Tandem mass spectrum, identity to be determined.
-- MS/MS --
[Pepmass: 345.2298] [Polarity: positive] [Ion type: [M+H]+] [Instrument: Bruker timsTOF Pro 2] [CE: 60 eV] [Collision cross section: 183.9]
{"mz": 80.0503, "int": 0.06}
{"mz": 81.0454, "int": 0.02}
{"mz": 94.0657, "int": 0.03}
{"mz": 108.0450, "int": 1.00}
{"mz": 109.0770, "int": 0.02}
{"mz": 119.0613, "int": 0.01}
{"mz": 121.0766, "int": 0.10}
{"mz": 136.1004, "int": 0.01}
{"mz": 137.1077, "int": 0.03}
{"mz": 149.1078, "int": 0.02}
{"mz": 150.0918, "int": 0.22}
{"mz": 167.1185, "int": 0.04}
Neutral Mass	344.2212
Precursor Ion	C19H29N4O2+
Fragments	150.0918 C9H12NO+, 121.0766 C7H9N2+, 108.0450 C6H6NO+
Formula	C19H28N4O2
Rdbe	8
Groups	amide, pyrazole
Smiles	CCn1nccc1C1OCCC1CNC(=O)c1ccn(C(C)C)c1C
